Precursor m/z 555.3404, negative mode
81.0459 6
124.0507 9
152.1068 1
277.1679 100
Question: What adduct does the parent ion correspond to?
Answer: [2M-H]-
Question: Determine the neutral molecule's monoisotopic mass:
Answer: 278.1743
Question: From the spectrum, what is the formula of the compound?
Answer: C14H22N4O2
Question: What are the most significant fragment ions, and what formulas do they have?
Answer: 277.1679 C14H21N4O2-; 124.0507 C5H6N3O-; 81.0459 C4H5N2-
Question: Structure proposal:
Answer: Cc1c[nH]nc1C(=O)NC1CCC(=O)NC1C(C)(C)C
Question: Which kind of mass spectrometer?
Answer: Bruker timsTOF Pro 2
Question: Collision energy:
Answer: 60 eV
Question: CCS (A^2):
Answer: 238.6
